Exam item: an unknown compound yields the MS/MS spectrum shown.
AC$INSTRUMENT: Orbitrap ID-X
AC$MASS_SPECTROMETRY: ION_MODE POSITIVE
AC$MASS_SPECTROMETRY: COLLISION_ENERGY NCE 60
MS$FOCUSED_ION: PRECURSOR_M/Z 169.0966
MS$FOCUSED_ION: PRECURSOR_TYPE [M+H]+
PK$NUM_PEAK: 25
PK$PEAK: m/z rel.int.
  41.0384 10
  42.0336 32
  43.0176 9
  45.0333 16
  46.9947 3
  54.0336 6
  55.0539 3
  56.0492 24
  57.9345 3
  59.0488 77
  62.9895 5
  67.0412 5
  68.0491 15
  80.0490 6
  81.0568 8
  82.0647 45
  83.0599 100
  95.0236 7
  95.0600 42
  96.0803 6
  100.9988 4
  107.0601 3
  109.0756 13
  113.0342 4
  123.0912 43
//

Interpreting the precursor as [M+H]+ gives M = 169.0966 - 1.0073, i.e. 168.0893 Da.
A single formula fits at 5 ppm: C8H12N2O2 (-3.3 ppm; RDBE 4).
Identify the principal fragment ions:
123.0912 C7H11N2+, loss of formic acid (or H2O + CO) (CH2O2)
95.0600 C5H7N2+, loss of C3H6O2
83.0599 C4H7N2+, loss of C4H6O2
59.0488 C3H7O+, loss of C5H6N2O
45.0333 C2H5O+, loss of C6H8N2O
For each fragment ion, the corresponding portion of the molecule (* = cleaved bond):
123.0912 *C(C)(C)c1cnn(C)c1
83.0599 *c1cnn(C)c1
Verdict: Cn1cc(C(C)(C)C(=O)O)cn1 (formula C8H12N2O2).
